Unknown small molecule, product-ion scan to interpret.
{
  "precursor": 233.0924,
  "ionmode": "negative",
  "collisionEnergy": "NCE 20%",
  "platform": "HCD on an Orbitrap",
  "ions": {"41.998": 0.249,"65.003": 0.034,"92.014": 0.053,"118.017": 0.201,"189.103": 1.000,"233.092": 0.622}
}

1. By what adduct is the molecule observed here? [M-H]-
2. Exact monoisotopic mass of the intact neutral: 234.1004
3. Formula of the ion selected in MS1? C12H13N2O3-
4. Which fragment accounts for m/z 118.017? C6H2N2O-
5. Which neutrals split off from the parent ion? CO2 (carbon dioxide) to 189.103
6. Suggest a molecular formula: C12H14N2O3
7. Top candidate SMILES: CC(C)(C)Cc1noc2ncc(C(=O)O)cc12
